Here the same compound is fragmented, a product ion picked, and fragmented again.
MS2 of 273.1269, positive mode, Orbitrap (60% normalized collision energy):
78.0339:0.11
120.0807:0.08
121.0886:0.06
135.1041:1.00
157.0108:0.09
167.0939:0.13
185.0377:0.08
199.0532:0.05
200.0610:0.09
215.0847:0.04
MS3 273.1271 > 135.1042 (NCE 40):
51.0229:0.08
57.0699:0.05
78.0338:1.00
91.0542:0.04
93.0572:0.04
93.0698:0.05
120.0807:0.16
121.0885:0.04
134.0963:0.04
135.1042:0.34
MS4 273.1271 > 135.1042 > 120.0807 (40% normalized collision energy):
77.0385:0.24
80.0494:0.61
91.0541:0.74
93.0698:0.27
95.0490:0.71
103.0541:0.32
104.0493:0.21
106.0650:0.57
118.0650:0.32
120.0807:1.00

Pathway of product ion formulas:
C12H21N2O3S+ -(C3H8NO3S)-> C9H13N+ -(CH3)-> C8H10N+
Adduct: [M+H]+
Formula: C12H20N2O3S
Smiles: CC(O)CNS(=O)(=O)c1ccc(C(C)(C)C)nc1
